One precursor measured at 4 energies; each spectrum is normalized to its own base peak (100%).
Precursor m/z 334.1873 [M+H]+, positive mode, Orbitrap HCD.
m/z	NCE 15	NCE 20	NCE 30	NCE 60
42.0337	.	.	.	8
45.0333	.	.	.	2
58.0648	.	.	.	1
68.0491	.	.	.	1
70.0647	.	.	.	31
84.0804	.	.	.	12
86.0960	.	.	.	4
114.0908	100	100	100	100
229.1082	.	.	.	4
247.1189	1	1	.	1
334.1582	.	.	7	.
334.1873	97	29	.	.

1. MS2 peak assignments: 114.0908 C6H12NO+; 84.0804 C5H10N+; 70.0647 C4H8N+
2. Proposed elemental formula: C16H23N5O3
3. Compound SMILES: O=c1n(C)c(=O)c2c(NCCN3CCOCC3)c(C)cnc2n1C
